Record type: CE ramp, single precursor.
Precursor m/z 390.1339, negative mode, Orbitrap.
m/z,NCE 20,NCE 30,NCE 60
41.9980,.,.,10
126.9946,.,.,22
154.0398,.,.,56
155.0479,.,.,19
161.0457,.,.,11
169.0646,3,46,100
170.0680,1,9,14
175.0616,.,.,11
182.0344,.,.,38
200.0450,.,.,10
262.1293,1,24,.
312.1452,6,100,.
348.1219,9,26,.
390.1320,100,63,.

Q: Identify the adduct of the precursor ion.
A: [M-H]-
Q: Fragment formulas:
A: 348.1219 C16H19ClN5O2-; 312.1452 C16H18N5O2-
Q: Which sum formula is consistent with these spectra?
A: C18H22ClN5O3
Q: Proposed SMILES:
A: OCCN1CCN(C(=O)c2cnn(-c3ccccc3Cl)c2NC(C)=O)CC1
